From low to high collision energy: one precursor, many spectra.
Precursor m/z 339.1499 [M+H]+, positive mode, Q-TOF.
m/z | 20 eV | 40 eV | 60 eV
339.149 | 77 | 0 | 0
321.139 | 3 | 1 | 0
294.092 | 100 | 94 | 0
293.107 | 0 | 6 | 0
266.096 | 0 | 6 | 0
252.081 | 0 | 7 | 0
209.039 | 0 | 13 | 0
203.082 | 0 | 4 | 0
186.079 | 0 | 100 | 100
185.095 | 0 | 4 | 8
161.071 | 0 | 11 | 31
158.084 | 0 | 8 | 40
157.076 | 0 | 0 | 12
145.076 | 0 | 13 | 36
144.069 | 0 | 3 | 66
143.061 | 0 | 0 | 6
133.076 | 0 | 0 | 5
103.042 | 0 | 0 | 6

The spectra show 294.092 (C13H16N3O3S+) as the strongest signal at low energy, with 186.079 (C11H10N2O+) taking its place at high energy.
So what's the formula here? C15H22N4O3S
Deduced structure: C(Cc1nc2cc(S(=O)(=O)N(C)C)ccc2n1C)C(=O)NCC
